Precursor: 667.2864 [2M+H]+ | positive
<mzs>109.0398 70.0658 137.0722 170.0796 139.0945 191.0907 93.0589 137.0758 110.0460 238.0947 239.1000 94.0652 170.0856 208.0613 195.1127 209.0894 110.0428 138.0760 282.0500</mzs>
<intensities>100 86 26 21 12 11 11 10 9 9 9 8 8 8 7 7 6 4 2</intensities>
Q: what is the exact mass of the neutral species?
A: 333.1413
Q: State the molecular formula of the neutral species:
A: C13H18F3N5O2
Q: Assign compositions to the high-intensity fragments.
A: 70.0658 C4H8N+
Q: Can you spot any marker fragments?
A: 70.0658 = pyrrolinium (proline/pyrrolidine immonium)
Q: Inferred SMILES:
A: CC1C(C(F)(F)F)OCCN1C(=O)c1cn(C2CCNC2)nn1
Q: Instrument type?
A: Bruker timsTOF Pro 2
Q: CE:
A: 60 eV
Q: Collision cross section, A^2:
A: 248.7
